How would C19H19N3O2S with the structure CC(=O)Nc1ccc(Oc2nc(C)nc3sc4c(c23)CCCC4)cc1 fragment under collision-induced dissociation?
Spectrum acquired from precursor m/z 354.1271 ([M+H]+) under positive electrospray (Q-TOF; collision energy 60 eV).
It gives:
65.0387[38] C5H5+ | 77.0386[6] C6H5+ | 79.0543[10] C6H7+ | 91.0541[4] | 92.0496[38] C6H6N+ | 93.0335[52] C6H5O+ | 106.0653[15] C7H8N+ | 118.0602[4] | 133.0764[31] | 134.0605[94] C8H8NO+ | 135.0274[2] | 175.0872[100] | 180.0486[8] | 189.0483[7] C10H9N2S+ | 203.0648[6] C11H11N2S+ | 204.0706[3] C11H12N2S+ | 221.0742[3] C11H13N2OS+ | 243.0580[3]
CCS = 191.8
